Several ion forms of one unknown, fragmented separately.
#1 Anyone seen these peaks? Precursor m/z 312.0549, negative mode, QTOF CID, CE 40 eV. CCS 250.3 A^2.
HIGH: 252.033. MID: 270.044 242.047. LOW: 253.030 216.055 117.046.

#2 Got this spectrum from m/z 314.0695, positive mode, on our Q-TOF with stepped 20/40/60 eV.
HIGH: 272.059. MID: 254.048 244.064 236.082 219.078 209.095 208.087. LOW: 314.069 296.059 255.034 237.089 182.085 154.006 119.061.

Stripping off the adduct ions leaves 313.0622 from 312.0549 as [M-H]-; 313.0622 from 314.0695 as [M+H]+.
State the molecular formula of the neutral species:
C16H12ClN3O2
Exercise: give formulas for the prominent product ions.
from the [M+H]+ precursor, 272.059 C14H11ClN3O+; 254.048 C14H9ClN3+; 244.064 C13H11ClN3+; 236.082 C14H10N3O+; 208.087 C13H10N3+
Suggested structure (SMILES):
CC(=O)Nc1cc(Cl)ccc1-c1nc2ccccc2nc1O
